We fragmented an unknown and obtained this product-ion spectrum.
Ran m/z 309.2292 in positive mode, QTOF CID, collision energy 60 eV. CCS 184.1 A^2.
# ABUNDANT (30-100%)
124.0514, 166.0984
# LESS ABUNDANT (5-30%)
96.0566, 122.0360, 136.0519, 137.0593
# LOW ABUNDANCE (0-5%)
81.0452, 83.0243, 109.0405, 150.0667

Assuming [M+H]+, what neutral mass results? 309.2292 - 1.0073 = 308.2219 Da.
10 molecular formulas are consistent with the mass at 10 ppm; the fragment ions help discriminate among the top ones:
C9H28N10S 0.0 ppm, 93%
C16H28N4O2 +2.3 ppm, 100%
C11H29ClN8 +5.0 ppm, 93%
Formula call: C16H28N4O2 | +2.3 ppm | RDBE 5
Observed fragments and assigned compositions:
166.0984 C8H12N3O+, loss of C8H17NO
137.0593 C8H9O2+, loss of C8H20N4
136.0519 C6H6N3O+, loss of C10H23NO
124.0514 C5H6N3O+, loss of C11H23NO
122.0360 C5H4N3O+, loss of C11H25NO
96.0566 C4H6N3+, loss of C12H23NO2
81.0452 C4H5N2+, loss of C12H24N2O2
All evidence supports C16H28N4O2 with the connectivity CCCc1cc(NC(=O)N2CC(C)(C)OC(C)(C)C2)n(C)n1.
